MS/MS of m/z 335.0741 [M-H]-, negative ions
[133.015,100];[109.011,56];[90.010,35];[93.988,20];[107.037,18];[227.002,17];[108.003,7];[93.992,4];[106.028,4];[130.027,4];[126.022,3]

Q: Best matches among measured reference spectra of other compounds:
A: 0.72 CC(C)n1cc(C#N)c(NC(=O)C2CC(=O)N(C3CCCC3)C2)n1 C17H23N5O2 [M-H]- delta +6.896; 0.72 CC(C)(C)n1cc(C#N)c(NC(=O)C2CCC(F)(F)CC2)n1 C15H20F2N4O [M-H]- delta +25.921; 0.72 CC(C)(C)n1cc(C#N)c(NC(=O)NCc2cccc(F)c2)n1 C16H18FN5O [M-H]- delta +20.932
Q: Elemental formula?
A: C15H17ClN4OS
Q: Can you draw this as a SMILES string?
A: CC(C(=O)Nc1nn(C(C)(C)C)cc1C#N)c1ccc(Cl)s1
Q: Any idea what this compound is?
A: N-(1-tert-butyl-4-cyano-1H-pyrazol-3-yl)-2-(5-chlorothiophen-2-yl)propanamide
Q: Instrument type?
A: Bruker timsTOF Pro 2
Q: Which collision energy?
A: 60 eV
Q: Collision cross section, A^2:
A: 186.9
